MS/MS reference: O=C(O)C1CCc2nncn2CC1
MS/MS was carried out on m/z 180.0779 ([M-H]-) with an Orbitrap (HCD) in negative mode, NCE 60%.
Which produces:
dominant, over 30%: 82.0405, 81.0327
intermediate, 5 to 30%: 41.0141, 55.0297, 94.0405
